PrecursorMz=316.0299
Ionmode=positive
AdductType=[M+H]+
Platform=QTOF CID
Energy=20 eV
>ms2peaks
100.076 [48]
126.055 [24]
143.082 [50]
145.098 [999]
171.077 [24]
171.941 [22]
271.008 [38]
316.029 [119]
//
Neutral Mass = 315.0219
Formula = C11H14BrN3O3
Smiles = C1N(C(=O)c2cc(Br)c[nH]2)CCCC1(O)C(N)=O
Name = 1-(4-bromo-1H-pyrrole-2-carbonyl)-3-hydroxypiperidine-3-carboxamide
